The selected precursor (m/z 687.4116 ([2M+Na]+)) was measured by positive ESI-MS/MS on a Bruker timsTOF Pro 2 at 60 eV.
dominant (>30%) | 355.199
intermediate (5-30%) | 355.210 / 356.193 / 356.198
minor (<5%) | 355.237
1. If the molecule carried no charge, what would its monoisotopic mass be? 332.2100
2. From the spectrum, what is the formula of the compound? C19H28N2O3
3. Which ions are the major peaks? 355.199 C19H28N2NaO3+
